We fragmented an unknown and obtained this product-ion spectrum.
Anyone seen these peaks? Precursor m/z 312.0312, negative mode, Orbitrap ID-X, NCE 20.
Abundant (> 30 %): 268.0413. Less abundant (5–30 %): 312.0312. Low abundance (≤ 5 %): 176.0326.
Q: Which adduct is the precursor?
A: [M-H]-
Q: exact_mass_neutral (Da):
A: 313.0384
Q: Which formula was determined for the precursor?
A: C14H9F3NO2S-
Q: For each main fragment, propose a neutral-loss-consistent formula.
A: 268.0413 C13H9F3NS-
Q: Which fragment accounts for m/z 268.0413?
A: C13H9F3NS-
Q: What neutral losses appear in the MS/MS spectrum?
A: CO2 (carbon dioxide) to 268.0413
Q: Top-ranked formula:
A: C14H10F3NO2S
Q: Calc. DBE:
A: 9
Q: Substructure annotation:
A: carboxylic acid; aniline nitrogen; benzene ring; trifluoromethyl
Q: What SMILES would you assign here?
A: Nc1cc(C(F)(F)F)ccc1Sc1ccccc1C(=O)O
Q: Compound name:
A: 2-{[2-amino-4-(trifluoromethyl)phenyl]sulfanyl}benzoic acid
